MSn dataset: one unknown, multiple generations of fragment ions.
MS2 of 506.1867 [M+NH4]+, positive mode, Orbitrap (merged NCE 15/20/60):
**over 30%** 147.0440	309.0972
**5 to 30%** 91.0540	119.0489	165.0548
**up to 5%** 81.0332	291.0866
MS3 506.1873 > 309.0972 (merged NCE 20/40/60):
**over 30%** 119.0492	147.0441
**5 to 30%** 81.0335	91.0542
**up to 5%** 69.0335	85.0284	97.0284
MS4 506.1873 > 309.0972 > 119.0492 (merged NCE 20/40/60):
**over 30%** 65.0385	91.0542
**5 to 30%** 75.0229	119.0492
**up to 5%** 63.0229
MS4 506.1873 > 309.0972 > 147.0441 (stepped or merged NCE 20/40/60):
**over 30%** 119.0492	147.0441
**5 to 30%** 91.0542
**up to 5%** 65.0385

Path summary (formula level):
C21H32NO13+ -(C6H15NO6)-> C15H17O7+ -(C7H10O6)-> C8H7O+
C21H32NO13+ -(C6H15NO6)-> C15H17O7+ -(C6H10O5)-> C9H7O2+
{"formula": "C21H28O13", "smiles": "O=C(C=Cc1ccc(O)cc1)OCC1OC(O)C(OC2OC(CO)C(O)C(O)C2O)C(O)C1O"}
